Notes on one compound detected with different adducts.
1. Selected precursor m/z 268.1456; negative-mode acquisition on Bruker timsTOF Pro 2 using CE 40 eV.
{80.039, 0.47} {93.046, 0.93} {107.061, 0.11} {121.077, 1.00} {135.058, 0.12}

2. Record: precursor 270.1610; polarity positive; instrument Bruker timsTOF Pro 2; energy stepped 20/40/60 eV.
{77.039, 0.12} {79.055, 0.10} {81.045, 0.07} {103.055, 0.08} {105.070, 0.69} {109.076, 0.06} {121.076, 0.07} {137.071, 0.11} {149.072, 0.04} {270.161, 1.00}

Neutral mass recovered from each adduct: 269.1529 from 268.1456 as [M-H]-, 269.1537 from 270.1610 as [M+H]+.
1. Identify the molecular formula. C16H19N3O
2. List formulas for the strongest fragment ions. from the [M-H]- precursor, 135.058 C7H7N2O-; 121.077 C7H9N2-; 107.061 C6H7N2-; 93.046 C5H5N2-; 80.039 C4H4N2-
3. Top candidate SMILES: Cc1cccc(CNC(=O)C2CCc3cncn3C2)c1
4. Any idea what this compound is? N-[(3-methylphenyl)methyl]-5H,6H,7H,8H-imidazo[1,5-a]pyridine-6-carboxamide
